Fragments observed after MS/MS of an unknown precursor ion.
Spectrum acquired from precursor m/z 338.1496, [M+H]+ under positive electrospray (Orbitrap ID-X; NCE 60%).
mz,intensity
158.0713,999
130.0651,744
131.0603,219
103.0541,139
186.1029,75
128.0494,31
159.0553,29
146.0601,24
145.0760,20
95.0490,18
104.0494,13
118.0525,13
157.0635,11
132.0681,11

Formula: C19H19N3O3
Smiles: c1cnc(-c2ccnn2C(C)C)c(COc2cccc(O)c2C=O)c1
Name: Voxelotor
